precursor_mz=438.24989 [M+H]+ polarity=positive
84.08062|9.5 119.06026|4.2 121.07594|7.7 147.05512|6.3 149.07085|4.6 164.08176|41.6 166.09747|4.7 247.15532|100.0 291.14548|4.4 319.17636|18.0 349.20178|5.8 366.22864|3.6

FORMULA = C24H31N5O3
SMILES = CCOC(=O)N1CCC(NC(=O)c2ccnc(N3CCNC(c4ccccc4)C3)c2)CC1
NAME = ETHYL 4-[2-(3-PHENYLPIPERAZIN-1-YL)PYRIDINE-4-AMIDO]PIPERIDINE-1-CARBOXYLATE
INSTRUMENT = Orbitrap ID-X
COLLISION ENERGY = 60% (normalized)
